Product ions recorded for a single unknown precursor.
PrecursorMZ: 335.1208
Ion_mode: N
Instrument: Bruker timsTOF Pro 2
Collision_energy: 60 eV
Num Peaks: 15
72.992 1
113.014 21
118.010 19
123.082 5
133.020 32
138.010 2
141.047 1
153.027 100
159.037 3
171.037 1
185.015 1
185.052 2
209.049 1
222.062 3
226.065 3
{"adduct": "[M-H]-", "formula": "C17H18F2N2O3", "smiles": "c1(N2CCC(C3CCC(C(=O)O)O3)CC2)c(F)cc(C#N)cc1F"}
